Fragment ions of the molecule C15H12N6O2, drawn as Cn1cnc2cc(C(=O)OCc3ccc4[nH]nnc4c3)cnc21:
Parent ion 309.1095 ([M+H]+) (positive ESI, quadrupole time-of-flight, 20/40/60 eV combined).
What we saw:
#m/z,Int.
93.046,3
104.050,6
132.056,19
134.072,9
178.062,100
309.110,18
